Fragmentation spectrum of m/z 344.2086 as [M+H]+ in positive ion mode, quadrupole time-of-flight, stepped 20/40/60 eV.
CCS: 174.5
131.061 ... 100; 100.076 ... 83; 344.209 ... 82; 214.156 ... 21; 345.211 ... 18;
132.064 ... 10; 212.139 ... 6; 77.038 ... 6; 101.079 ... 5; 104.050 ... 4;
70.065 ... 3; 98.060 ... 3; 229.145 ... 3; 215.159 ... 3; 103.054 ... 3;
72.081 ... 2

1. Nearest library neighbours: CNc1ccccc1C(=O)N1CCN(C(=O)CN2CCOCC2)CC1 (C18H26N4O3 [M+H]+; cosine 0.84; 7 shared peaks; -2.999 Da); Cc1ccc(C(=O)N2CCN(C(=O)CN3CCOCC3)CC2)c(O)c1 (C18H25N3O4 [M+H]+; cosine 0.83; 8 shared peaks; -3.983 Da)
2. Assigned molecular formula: C18H25N5O2
3. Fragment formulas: 214.156 C10H20N3O2+, 131.061 C8H7N2+, 100.076 C5H10NO+
4. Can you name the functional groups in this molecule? amide; tertiary amine; benzene ring; piperazine; morpholine; pyrazole
5. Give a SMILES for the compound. O=C(CN1CCOCC1)N1CCN(Cc2cccc3cn[nH]c23)CC1
